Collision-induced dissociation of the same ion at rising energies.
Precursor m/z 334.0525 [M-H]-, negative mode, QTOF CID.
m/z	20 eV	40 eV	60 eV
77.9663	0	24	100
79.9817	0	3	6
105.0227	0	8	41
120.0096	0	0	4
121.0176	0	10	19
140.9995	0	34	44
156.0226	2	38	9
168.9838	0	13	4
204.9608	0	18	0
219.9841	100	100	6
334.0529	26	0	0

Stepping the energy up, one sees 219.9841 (C7H7ClNO3S-) lose its lead to 77.9663 (NO2S-).
1. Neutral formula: C13H18ClNO5S
2. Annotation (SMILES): COc1ccc(Cl)c(S(=O)(=O)NCC(C(=O)O)C(C)C)c1
